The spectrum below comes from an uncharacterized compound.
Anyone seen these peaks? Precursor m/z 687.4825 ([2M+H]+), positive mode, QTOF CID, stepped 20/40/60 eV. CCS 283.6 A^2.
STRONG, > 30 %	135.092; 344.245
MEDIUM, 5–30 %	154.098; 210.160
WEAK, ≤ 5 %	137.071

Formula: C19H29N5O
Groups: amide, pyrazole
Smiles: CC(C)c1cc(C(=O)NC2CCCc3c2cnn3C)nn1C(C)(C)C
